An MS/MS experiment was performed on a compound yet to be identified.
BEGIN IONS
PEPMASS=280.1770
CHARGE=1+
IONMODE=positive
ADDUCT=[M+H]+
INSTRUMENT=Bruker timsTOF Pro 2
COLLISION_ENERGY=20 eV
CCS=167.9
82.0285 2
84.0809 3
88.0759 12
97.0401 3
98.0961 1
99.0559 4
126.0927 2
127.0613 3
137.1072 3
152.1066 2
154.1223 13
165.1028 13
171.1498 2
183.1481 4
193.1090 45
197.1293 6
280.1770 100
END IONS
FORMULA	C13H21N5O2
SMILES	Cn1nncc1C(=O)NC1CCCC1N1CCC(O)C1
NAME	N-[(1R,2S)-2-(3-hydroxypyrrolidin-1-yl)cyclopentyl]-1-methyl-1H-1,2,3-triazole-5-carboxamide
